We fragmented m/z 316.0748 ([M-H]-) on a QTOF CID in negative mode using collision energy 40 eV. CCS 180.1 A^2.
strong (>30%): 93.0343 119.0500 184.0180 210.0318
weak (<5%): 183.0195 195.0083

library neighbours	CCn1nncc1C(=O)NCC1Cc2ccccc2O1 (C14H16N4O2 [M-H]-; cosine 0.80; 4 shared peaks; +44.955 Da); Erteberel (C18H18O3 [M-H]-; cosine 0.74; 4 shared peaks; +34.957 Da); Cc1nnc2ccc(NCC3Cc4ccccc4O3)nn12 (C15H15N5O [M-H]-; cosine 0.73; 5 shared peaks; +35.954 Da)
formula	C17H16ClNO3
smiles	C1c2ccccc2OC1CNC(=O)c1cc(Cl)cc(OC)c1
name	3-chloro-N-[(2,3-dihydro-1-benzofuran-2-yl)methyl]-5-methoxybenzamide
